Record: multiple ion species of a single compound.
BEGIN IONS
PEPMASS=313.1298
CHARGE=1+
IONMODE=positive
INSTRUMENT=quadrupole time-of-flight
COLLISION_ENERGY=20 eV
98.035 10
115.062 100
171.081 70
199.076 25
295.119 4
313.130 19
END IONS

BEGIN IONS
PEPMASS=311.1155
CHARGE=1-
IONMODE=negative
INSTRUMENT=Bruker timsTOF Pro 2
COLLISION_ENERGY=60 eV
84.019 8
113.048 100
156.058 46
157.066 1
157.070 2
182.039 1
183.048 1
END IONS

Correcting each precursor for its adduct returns 312.1225 from 313.1298 as [M+H]+, 312.1228 from 311.1155 as [M-H]-.
Formula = C16H16N4O3
Fragments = from the [M-H]- precursor, 113.048 C3H5N4O-; 84.019 C2H2N3O-
Smiles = COc1ccc2cccc(CC(=O)NCc3n[nH]c(=O)[nH]3)c2c1
Name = 2-(7-methoxynaphthalen-1-yl)-N-[(5-oxo-4,5-dihydro-1H-1,2,4-triazol-3-yl)methyl]acetamide
